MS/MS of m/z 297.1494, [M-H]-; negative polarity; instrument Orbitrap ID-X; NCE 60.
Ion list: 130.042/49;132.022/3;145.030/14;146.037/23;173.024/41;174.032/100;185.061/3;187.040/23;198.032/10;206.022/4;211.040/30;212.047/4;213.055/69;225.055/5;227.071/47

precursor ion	C19H21O3-
formula	C19H22O3
class	Lipids and lipid-like molecules > Prenol lipids > Terpene lactones
name	Ostruthin
smiles	CC(C)=CCCC(C)=CCc1cc2ccc(=O)oc2cc1O
main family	Apiaceae
